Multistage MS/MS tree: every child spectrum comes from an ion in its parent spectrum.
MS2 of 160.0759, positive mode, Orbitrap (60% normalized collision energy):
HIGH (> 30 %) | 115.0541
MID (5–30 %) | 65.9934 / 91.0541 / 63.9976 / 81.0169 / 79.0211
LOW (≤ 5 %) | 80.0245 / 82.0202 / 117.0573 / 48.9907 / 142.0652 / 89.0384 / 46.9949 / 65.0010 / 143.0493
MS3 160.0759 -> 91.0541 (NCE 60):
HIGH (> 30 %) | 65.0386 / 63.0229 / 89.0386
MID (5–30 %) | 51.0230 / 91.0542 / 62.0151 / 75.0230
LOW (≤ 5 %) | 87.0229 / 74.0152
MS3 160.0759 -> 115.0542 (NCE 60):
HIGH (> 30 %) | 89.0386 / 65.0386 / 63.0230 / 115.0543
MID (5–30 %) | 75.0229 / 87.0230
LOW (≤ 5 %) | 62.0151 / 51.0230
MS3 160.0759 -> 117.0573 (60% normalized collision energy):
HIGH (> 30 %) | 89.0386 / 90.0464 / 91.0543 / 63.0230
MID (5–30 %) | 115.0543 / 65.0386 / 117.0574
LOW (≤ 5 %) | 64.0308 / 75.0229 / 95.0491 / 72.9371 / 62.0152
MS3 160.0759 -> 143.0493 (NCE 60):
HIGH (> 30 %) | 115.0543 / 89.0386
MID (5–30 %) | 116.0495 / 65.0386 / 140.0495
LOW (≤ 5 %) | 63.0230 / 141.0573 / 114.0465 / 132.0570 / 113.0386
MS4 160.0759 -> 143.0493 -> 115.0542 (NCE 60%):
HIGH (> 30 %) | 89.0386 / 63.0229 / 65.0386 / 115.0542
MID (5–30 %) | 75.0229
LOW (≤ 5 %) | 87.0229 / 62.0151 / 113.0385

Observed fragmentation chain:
C10H10NO+ -(C3H3NO)-> C7H7+
C10H10NO+ -(CH3NO)-> C9H7+
C10H10NO+ -(C2H3O)-> C8H7N+
C10H10NO+ -(H3N)-> C10H7O+ -(CO)-> C9H7+
{"adduct": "[M+H]+", "formula": "C10H9NO", "class": "Indanes / Indanones", "smiles": "C1C(=CN)C(=O)c2ccccc21", "name": "Drinidene"}
